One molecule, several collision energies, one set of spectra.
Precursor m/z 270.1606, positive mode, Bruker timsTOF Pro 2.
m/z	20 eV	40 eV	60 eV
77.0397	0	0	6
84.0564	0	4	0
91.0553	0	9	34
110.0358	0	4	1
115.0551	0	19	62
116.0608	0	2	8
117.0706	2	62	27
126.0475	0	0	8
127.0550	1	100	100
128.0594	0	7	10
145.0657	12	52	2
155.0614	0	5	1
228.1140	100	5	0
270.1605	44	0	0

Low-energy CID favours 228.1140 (C13H14N3O+), whereas high-energy CID favours 127.0550 (C10H7+).
The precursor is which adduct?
[M+H]+
Which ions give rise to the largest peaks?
228.1140 C13H14N3O+; 145.0657 C10H9O+; 127.0550 C10H7+; 117.0706 C9H9+; 115.0551 C9H7+; 91.0553 C7H7+
From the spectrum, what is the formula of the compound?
C16H19N3O
Translate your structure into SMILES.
C1C(C(=O)Nc2cnn(C(C)C)c2)C1c1ccccc1
Name:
2-phenyl-N-[1-(propan-2-yl)-1H-pyrazol-4-yl]cyclopropane-1-carboxamide
